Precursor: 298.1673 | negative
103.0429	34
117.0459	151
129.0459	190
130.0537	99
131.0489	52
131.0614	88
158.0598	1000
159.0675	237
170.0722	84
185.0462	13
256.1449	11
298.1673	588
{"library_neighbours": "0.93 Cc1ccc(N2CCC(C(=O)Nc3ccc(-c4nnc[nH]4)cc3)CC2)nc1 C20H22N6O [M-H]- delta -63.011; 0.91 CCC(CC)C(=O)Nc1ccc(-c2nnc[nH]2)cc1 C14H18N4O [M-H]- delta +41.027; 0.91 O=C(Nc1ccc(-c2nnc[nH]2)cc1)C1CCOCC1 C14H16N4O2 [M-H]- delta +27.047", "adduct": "[M-H]-", "formula": "C16H21N5O", "smiles": "O=C(CCC1CCNCC1)Nc1ccc(-c2ncn[nH]2)cc1", "name": "3-(piperidin-4-yl)-N-[4-(4H-1,2,4-triazol-3-yl)phenyl]propanamide", "instrument": "Orbitrap ID-X, MSn scans merged into one pseudo-MS2", "collision_energy": "NCE 20/40/60 merged"}
